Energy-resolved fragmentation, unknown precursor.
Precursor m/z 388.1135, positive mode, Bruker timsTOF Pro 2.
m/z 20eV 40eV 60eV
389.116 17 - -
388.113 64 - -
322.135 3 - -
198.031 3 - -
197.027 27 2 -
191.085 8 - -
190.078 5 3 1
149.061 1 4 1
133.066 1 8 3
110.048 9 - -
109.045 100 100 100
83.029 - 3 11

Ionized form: [M+H]+. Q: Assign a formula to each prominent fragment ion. 197.027 C9H9O3S+, 109.045 C7H6F+. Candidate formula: C19H18FN3O3S. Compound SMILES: CC1Cc2cc(S(=O)(=O)Nc3ccnn3Cc3ccc(F)cc3)ccc2O1.
